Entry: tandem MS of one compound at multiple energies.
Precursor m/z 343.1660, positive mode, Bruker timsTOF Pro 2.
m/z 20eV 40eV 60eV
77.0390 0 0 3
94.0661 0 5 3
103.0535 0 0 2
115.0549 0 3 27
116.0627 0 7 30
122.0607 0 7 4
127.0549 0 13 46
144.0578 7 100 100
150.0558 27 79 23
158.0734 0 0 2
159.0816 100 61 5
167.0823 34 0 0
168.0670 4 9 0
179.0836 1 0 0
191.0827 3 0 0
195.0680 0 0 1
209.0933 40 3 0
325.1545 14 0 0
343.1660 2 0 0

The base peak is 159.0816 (C11H11O+) when the collision energy is low and 144.0578 (C10H8O+) when it is high.
adduct	[M+H]+
formula	C19H22N2O4
smiles	COc1cccc(C2CC(O)CN2C(=O)c2coc(CC3CC3)n2)c1
